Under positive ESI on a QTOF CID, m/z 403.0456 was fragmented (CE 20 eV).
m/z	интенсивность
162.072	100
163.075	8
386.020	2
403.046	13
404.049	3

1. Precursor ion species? [M+H]+
2. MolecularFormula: C19H16BrFN2O2
3. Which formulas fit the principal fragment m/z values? 162.072 C10H9FN+
4. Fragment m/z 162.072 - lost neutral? C9H8BrNO2
5. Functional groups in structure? amide; benzene ring; indole; aryl fluoride; aryl bromide
6. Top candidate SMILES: O=C(NCCc1c[nH]c2ccc(F)cc12)C1COc2ccc(Br)cc21
7. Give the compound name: 5-bromo-N-[2-(5-fluoro-1H-indol-3-yl)ethyl]-2,3-dihydro-1-benzofuran-3-carboxamide
